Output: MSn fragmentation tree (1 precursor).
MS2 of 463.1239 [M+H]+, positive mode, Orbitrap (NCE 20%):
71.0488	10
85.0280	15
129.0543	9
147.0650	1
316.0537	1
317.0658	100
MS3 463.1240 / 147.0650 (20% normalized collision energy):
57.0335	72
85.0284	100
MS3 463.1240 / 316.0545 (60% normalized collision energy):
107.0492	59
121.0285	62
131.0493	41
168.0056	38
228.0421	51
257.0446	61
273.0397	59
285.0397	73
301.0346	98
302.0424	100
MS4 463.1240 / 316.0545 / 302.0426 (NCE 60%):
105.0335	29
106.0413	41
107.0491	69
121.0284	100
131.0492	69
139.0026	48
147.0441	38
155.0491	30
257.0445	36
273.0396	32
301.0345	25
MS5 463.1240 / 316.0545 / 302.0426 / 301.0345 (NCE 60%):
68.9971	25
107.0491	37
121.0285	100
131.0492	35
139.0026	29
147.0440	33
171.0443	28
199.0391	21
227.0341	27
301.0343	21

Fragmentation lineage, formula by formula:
C22H23O11+, minus C16H12O7 gives C6H11O4+
1. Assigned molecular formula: C22H22O11
2. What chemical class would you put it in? Flavonoid glycosides
3. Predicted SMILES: o1c(-c2ccc(O)cc2)c(OC2OC(C)C(O)C(O)C2O)c(=O)c2c(O)cc(OC)c(O)c12
